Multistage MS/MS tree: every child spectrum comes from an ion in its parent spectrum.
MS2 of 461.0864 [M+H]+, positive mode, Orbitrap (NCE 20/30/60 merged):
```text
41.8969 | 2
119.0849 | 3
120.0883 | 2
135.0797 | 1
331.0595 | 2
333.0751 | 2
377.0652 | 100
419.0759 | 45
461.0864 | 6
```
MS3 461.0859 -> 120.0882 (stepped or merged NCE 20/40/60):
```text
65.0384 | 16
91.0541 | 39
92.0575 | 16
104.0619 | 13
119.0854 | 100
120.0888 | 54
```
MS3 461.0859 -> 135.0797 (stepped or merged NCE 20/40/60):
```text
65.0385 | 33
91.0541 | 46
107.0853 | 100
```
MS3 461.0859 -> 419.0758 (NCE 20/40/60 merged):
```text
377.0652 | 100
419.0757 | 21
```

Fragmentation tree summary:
C25H17O9+ -(C2H2O)-> C23H15O8+
Q: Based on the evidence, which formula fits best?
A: C25H16O9
Q: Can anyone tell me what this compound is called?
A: 6-Carboxyfluorescein diacetate
Q: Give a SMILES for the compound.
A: CC(=O)Oc1ccc2c(c1)Oc1cc(OC(C)=O)ccc1C21OC(=O)c2ccc(C(=O)O)cc21
